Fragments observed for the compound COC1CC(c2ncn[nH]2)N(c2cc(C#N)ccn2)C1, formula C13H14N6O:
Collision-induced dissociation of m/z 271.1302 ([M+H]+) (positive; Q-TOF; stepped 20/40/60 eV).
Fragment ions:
70.0407:5[C2H4N3+] 76.0190:12[C5H2N+] 78.0347:10[C5H4N+] 103.0298:54[C6H3N2+] 116.0502:9 117.0470:6[C7H5N2+] 120.0564:64[C6H6N3+] 142.0534:15[C9H6N2+] 143.0607:24[C9H7N2+] 144.0564:69[C8H6N3+] 156.0566:5[C9H6N3+] 170.0719:87[C10H8N3+] 176.0826:50[C9H10N3O+] 202.0981:39[C11H12N3O+] 239.1046:34[C12H11N6+] 271.1309:100[C13H15N6O+]
Collision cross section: 162.8
